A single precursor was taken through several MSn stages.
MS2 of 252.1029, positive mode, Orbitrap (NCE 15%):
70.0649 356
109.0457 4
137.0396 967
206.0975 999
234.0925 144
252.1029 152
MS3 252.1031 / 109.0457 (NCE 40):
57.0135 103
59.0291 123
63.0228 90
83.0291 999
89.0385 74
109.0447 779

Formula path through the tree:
C13H15FNO3+, minus C6H9NO3 gives C7H6F+
Precursor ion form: [M+H]+. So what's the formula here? C13H14FNO3. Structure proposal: Cc1cc(F)cc(C(=O)NC2(C(=O)O)CCC2)c1.
